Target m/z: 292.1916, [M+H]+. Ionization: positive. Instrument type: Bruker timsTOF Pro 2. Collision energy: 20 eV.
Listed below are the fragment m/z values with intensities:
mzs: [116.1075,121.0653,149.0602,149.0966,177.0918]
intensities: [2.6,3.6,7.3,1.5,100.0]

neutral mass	291.1834
precursor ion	C17H26NO3+
fragments	177.0918 C11H13O2+; 149.0602 C9H9O2+; 121.0653 C8H9O+
formula	C17H25NO3
rdbe	6
groups	alcohol; methoxy; secondary amine; benzene ring
smiles	COc1ccc2c(c1)C(NC1CCC(O)CC1)CCCO2
